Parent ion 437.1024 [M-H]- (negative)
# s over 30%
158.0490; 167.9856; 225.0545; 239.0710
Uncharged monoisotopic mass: 438.1095. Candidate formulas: C22H19ClN4O4 (+0.4 ppm), C10H22ClF3N10S2 (-3.2 ppm), C15H21F2N4O7P (-4.4 ppm), C17H27ClF4O2S2 (+4.5 ppm); 145 CHNOPSFCl formulas within 5 ppm. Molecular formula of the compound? C22H19ClN4O4. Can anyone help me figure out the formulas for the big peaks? 167.9856 C7H3ClNO2-. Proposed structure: COc1ccc(-c2cc3c(=O)n(CC(=O)Nc4cc(Cl)ccc4OC)ccn3n2)cc1. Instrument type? Orbitrap ID-X. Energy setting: NCE 60%.
